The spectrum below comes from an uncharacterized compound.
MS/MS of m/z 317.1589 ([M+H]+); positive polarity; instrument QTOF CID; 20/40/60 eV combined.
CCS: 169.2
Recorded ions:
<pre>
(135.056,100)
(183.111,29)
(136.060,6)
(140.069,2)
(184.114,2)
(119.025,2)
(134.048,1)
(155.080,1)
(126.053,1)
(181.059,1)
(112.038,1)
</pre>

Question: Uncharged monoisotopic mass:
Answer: 316.1511
Question: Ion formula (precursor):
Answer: C14H20F3N4O+
Question: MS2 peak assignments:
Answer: 183.111 C7H14F3N2+; 135.056 C7H7N2O+
Question: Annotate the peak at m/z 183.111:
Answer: C7H14F3N2+
Question: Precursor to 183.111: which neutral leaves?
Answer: C7H6N2O
Question: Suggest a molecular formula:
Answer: C14H19F3N4O
Question: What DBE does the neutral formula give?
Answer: 6
Question: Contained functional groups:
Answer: tertiary amine, urea, pyridine, trifluoromethyl
Question: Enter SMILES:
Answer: C1CCN(C(=O)Nc2ccnc(C)c2)CCN1CC(F)(F)F
